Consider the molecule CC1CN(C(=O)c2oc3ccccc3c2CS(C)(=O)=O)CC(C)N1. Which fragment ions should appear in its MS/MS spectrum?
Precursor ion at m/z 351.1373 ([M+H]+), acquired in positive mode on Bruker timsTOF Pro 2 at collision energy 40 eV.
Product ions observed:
97.077 | 10 [C5H9N2+] / 103.055 | 4 [C8H7+] / 111.092 | 63 [C6H11N2+] / 112.100 | 65 [C6H12N2+] / 147.045 | 3 [C9H7O2+] /
159.045 | 100 [C10H7O2+] / 175.040 | 8 / 215.094 | 3 [C13H13NO2+] / 271.145 | 8 [C16H19N2O2+]
CCS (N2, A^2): 176.0
